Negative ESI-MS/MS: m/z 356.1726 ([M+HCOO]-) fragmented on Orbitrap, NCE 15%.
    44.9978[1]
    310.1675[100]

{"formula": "C17H21N5O", "fragments": "310.1675 C17H20N5O-", "rdbe": "10", "groups": "alcohol, secondary amine, benzene ring, pyrazole", "smiles": "OC1CC(Cn2cccn2)CC1NCc1cccc2cn[nH]c12"}
